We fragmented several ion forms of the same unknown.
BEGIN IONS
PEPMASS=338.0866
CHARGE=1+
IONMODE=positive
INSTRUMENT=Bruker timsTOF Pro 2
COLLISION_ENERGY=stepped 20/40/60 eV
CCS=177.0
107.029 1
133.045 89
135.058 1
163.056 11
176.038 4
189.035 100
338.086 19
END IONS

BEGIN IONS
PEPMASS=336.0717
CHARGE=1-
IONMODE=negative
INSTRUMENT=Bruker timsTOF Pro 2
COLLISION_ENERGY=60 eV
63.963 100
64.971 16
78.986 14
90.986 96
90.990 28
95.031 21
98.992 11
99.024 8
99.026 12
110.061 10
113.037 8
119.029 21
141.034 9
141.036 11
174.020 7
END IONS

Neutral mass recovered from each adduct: 337.0793 from 338.0866 as [M+H]+, 337.0790 from 336.0717 as [M-H]-.
What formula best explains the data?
C16H16FNO4S
Major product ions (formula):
from the [M+H]+ precursor, 189.035 C11H6FO2+, 176.038 C6H10NO3S+, 163.056 C10H8FO+, 133.045 C9H6F+
Resolved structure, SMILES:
O=C(NCC1CCS(=O)(=O)C1)c1ccc(-c2ccccc2F)o1
